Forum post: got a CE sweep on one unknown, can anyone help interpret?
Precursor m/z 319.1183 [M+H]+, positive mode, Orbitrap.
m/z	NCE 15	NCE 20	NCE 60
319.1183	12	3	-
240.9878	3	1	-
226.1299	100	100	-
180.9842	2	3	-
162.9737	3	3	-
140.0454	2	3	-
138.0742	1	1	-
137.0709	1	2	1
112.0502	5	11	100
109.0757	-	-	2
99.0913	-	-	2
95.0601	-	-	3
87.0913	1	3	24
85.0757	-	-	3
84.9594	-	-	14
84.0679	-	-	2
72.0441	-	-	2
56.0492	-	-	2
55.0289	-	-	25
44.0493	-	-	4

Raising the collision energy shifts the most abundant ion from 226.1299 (C9H16N5O2+) to 112.0502 (C4H6N3O+).
Which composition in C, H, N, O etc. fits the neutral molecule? C10H18N6O4S
Translate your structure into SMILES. CNS(=O)(=O)N1CCN(C(=O)Cn2ncn(C)c2=O)CC1
